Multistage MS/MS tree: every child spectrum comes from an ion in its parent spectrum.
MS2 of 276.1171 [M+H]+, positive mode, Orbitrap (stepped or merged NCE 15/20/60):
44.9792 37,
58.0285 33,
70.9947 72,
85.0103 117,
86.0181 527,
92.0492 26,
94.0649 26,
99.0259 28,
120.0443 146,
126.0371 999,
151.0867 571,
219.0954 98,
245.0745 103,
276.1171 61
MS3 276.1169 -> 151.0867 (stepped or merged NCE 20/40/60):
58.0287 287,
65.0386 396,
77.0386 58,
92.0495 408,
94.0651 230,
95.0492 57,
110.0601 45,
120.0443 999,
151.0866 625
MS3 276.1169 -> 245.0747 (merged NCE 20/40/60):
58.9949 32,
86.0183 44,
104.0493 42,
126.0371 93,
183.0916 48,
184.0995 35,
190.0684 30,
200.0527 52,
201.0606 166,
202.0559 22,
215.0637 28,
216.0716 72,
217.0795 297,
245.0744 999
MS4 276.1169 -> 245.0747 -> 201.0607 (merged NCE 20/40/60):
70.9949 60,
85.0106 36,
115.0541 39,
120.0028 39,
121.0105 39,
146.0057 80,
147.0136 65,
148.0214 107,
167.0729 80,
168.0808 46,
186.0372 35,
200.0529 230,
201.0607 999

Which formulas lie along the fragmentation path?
C14H18N3OS+ -(C6H7NS)-> C8H11N2O+
C14H18N3OS+ -(CH5N)-> C13H13N2OS+ -(CH2NO)-> C12H11NS+
Question: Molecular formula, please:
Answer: C14H17N3OS
Question: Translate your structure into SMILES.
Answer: CNC(=O)c1ccc(NCc2nc(C)c(C)s2)cc1
